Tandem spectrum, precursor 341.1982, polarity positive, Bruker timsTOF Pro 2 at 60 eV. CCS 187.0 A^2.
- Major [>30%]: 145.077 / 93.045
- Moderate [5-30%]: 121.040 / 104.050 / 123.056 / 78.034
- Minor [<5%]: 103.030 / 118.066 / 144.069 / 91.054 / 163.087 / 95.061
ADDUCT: [M+H]+
FORMULA: C19H24N4O2
SMILES: Cc1ccc(NC(=O)CN(C)C(=O)c2cccnc2NC(C)C)cc1
